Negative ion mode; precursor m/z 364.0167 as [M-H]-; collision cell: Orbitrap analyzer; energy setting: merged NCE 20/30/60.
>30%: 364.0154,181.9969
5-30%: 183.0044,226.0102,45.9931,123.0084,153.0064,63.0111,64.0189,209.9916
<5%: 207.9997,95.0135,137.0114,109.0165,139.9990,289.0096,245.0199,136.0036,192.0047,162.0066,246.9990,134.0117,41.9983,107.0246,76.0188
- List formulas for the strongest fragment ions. 226.0102 C7H4N3O6-, 183.0044 C6H3N2O5-, 181.9969 C6H2N2O5-
- Anyone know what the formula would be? C12H7N5O9
- Structure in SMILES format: O=C(NN=Cc1ccc([N+](=O)[O-])o1)c1cc([N+](=O)[O-])cc([N+](=O)[O-])c1O
- Identified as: Nifursol
